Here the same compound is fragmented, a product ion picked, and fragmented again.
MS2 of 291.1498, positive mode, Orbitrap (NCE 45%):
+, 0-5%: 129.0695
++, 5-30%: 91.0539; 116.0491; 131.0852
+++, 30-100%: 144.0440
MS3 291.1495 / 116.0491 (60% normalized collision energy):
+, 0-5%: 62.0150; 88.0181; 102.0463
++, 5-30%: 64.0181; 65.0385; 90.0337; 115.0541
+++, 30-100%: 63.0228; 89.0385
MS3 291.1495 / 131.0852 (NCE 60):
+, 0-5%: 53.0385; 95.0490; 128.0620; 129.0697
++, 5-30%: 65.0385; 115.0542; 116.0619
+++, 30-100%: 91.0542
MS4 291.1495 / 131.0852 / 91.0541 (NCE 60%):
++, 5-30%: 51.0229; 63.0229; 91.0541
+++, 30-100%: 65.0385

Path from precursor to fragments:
C19H19N2O+, minus C11H13NO gives C8H6N+
C19H19N2O+, minus C9H8N2O gives C10H11+, minus C3H4 gives C7H7+
{"adduct": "[M+H]+", "formula": "C19H18N2O", "smiles": "Cc1c(C#N)cccc1C(=O)N1CCC(c2ccccc2)C1"}
